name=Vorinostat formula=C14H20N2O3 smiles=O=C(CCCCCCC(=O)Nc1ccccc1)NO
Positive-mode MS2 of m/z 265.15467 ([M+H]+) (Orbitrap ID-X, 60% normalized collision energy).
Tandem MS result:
peakList = [(55.01764,20,"C3H3O+"),(55.05402,100,"C4H7+"),(67.05394,16,"C5H7+"),(69.06957,27,"C5H9+"),(79.05391,10,"C6H7+"),(83.08521,19,"C6H11+"),(91.05393,17,"C7H7+"),(92.04918,48,"C6H6N+"),(93.06958,20,"C7H9+"),(94.06485,95,"C6H8N+"),(95.04886,52,"C6H7O+"),(120.04416,25,"C7H6NO+")]
